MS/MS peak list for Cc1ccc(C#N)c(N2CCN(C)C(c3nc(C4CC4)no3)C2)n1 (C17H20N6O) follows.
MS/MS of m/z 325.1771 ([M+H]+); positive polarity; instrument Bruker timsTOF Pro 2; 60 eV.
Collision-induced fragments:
82.0656 100 C5H8N+, 158.0739 48, 83.0616 44 C4H7N2+, 186.0869 40 C10H10N4+, 117.0440 39 C7H5N2+, 199.0981 38 C11H11N4+, 172.0887 36, 133.0660 34, 157.0664 27, 165.0179 5, 169.1191 5, 168.1539 5
CCS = 261.0
